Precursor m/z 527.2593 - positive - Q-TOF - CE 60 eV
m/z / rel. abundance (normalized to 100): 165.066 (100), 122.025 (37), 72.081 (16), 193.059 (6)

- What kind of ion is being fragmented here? [2M+H]+
- Exact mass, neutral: 263.1270
- Suggest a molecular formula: C13H17N3O3
- What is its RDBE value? 7
- Translate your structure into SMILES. CC(NC(=O)c1cncc(O)c1)C(=O)N1CCCC1
- Name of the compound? 5-hydroxy-N-[(2S)-1-oxo-1-(pyrrolidin-1-yl)propan-2-yl]pyridine-3-carboxamide
